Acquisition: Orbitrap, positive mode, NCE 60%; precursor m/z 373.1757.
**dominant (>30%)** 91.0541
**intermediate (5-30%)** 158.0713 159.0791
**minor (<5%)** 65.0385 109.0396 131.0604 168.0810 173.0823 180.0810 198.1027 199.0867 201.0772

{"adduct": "[M+H]+", "candidate_formulas": "C21H20N6O (-3.9 ppm), C20H27ClF2O2 (+4.5 ppm), C19H27F2O3P (+4.9 ppm); 39 CHNOPSFCl formulas within 5 ppm", "formula": "C21H20N6O", "precursor_ion": "C21H21N6O+", "diagnostic_ions": "91.0541 = benzyl/tropylium", "groups": "amide, benzene ring, pyridine, imidazole, pyrazole", "smiles": "Cc1c(C(=O)NCc2ccc(-n3ccnc3)nc2)cnn1Cc1ccccc1"}
